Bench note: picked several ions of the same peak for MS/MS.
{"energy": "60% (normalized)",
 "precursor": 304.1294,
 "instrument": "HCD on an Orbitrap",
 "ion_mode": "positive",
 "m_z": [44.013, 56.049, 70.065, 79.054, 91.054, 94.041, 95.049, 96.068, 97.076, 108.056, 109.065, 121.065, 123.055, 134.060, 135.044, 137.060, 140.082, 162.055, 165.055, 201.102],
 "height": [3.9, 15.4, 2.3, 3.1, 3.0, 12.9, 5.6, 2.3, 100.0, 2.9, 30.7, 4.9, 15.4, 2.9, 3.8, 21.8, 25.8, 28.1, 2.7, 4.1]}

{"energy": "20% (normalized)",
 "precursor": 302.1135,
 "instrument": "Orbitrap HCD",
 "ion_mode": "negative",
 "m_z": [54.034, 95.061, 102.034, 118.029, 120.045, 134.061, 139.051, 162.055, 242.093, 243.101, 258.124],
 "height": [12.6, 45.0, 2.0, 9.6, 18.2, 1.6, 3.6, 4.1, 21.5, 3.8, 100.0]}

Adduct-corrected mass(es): 303.1221 from 304.1294 as [M+H]+; 303.1208 from 302.1135 as [M-H]-.
Formula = C15H17N3O4
Fragments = from the [M-H]- precursor, 258.124 C14H16N3O2-, 242.093 C13H12N3O2-, 120.045 C7H6NO-, 118.029 C7H4NO-, 95.061 C5H7N2-
Smiles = COc1ccc(C(NC(=O)c2cc(C)nn2C)C(=O)O)cc1
